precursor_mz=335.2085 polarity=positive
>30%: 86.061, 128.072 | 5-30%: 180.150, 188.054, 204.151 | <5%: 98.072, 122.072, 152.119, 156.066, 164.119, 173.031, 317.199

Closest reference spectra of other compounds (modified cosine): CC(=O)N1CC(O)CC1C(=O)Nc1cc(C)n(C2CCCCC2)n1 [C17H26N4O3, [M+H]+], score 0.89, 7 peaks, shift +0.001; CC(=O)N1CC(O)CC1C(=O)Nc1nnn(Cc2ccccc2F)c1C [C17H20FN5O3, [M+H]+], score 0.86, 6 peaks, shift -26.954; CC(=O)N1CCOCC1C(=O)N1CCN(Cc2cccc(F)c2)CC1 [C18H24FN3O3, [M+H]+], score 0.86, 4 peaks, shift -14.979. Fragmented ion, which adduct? [M+H]+. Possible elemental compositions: C17H26N4O3 (+2.2 ppm), C14H27F5N2O (-9.4 ppm), C15H25F3N4O (+9.5 ppm); 20 CHNOPSFCl formulas within 10 ppm. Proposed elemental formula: C17H26N4O3. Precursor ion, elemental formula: C17H27N4O3+. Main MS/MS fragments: 204.151 C12H18N3+, 128.072 C6H10NO2+, 86.061 C4H8NO+. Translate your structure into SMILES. CC(=O)N1CCOCC1C(=O)Nc1cc(C)n(C2CCCCC2)n1. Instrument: Bruker timsTOF Pro 2. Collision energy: 40 eV. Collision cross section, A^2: 185.5.
